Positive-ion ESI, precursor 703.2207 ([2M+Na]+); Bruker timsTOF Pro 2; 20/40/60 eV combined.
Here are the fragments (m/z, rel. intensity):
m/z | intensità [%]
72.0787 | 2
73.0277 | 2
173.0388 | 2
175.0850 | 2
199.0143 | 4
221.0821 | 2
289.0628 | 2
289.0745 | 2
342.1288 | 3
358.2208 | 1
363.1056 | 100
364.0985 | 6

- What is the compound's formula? C15H15F3N4O2
- Parent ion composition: C30H30F6N8NaO4+
- Report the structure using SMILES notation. O=C(Nc1cnn(-c2ccc(C(F)(F)F)cc2)c1)N1CCC(O)C1
- So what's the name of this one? 3-hydroxy-N-{1-[4-(trifluoromethyl)phenyl]-1H-pyrazol-4-yl}pyrrolidine-1-carboxamide
